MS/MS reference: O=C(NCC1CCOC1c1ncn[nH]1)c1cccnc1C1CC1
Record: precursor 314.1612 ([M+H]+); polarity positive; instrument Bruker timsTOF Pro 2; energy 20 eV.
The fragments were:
{(314.161 100), (146.061 55), (152.083 47), (175.087 45), (163.087 24), (140.082 5), (118.066 3), (122.072 3)}
CCS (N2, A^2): 175.6
